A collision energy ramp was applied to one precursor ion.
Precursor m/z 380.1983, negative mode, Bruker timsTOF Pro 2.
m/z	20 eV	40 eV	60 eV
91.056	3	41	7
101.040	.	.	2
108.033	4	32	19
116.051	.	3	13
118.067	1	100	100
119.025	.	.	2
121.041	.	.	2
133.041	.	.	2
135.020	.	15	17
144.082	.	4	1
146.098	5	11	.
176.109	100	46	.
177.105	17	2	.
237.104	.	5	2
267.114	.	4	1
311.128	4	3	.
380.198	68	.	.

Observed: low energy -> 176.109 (C11H14NO-) base peak; high energy -> 118.067 (C8H8N-) base peak.
1. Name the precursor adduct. [M-H]-
2. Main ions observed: 177.105 C10H13N2O-, 176.109 C11H14NO-, 146.098 C10H12N-, 135.020 C6H3N2O2-, 118.067 C8H8N-, 116.051 C8H6N-, 108.033 C5H4N2O-, 91.056 C7H7-
3. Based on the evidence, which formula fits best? C22H27N3O3
4. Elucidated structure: O=C(Nc1ccc(OC2CCCC2)nc1)N1CCCOC(c2ccccc2)C1
